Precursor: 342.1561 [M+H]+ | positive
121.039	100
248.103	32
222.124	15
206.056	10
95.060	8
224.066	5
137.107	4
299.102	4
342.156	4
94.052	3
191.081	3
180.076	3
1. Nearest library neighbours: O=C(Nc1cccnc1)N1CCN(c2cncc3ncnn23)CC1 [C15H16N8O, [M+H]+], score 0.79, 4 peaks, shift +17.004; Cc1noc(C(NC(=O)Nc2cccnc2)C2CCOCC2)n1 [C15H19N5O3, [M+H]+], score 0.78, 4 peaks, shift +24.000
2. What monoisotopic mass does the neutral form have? 341.1488
3. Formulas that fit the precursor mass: C17H19N5O3 (+0.1 ppm), C16H27Cl2F2N (-0.1 ppm), C14H28FNO3S2 (-1.9 ppm), C10H25ClN7O2P (-2.2 ppm), C12H22F3N5OS (-2.6 ppm); 22 CHNOPSFCl formulas within 5 ppm
4. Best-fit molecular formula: C17H19N5O3
5. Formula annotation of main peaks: 248.103 C12H14N3O3+, 222.124 C11H16N3O2+, 121.039 C6H5N2O+
6. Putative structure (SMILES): CCCn1c(C(=O)Nc2cccnc2)cc2c(=O)n(C)c(=O)n(C)c21
7. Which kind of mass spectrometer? Orbitrap ID-X
8. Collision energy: NCE 45%
